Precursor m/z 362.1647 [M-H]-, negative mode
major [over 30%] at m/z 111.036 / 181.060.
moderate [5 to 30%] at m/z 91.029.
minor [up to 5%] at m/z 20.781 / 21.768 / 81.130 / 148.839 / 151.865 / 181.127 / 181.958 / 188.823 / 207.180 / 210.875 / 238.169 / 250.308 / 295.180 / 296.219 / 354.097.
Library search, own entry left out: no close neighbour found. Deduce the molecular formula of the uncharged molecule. C17H22FN5O3. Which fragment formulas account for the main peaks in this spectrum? 111.036 C5H4FN2-; 91.029 C5H3N2-. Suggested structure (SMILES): CC(C)c1noc(C(NC(=O)Nc2ccncc2F)C2CCOCC2)n1. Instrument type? Bruker timsTOF Pro 2. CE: stepped 20/40/60 eV. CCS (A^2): 201.1.
